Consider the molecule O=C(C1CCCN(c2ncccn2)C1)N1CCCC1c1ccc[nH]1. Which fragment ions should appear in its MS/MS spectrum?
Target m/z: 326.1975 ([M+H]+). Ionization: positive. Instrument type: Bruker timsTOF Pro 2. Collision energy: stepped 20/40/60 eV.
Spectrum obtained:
[79.0292, 5]  [80.0495, 4]  [91.0545, 2]  [93.0701, 3]  [97.0395, 6]  [103.0545, 3]  [106.0401, 2]  [108.0559, 22]  [118.0653, 2]  [120.0811, 18]  [122.0718, 5]  [134.0718, 41]  [162.1032, 91]  [172.0877, 2]  [190.0982, 100]  [326.1978, 37]
Ion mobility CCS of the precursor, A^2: 176.3
